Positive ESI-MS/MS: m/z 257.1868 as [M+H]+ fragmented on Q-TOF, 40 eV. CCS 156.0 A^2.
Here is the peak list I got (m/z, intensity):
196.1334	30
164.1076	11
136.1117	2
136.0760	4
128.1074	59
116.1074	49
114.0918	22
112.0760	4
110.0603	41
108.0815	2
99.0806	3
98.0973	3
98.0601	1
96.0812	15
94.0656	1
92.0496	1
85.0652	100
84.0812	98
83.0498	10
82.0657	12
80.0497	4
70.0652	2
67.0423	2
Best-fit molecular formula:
C13H24N2O3
In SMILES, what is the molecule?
COC1CCCN(C(=O)C2(OC)CCNCC2)C1
